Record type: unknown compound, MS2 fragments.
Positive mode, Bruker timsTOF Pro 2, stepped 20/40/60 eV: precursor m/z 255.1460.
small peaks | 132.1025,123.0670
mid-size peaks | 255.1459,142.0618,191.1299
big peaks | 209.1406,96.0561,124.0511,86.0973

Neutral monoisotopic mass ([M+H]+): 255.1460 - 1.0073 = 254.1387 Da
Formula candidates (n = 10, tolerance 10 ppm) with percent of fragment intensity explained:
C9H23N2O4P -3.2 ppm, 100%
C11H18N4O3 +3.3 ppm, 100%
C10H23ClN2O3 -3.9 ppm, 75%
C9H15FN8 -6.5 ppm, 96%
Tied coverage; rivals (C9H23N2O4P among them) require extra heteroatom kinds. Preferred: C11H18N4O3, +3.3 ppm, RDBE 5.
Which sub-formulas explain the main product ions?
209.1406 C10H17N4O+, loss of formic acid (or H2O + CO) (CH2O2)
191.1299 C10H15N4+, loss of CH4O3
124.0511 C5H6N3O+, loss of C6H13NO2
96.0561 C4H6N3+, loss of C7H13NO3
86.0973 C5H12N+, loss of C6H7N3O3
Observed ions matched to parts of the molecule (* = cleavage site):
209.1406 *C(CCCC)NC(=O)Cc1nc(C)n[nH]1
124.0511 *C(=O)Cc1nc(C)n[nH]1
96.0561 *Cc1nc(C)n[nH]1
86.0973 *NC(*)CCCC
The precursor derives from 2-[2-(3-methyl-1H-1,2,4-triazol-5-yl)acetamido]hexanoic acid (C11H18N4O3), SMILES CCCCC(NC(=O)Cc1nc(C)n[nH]1)C(=O)O.
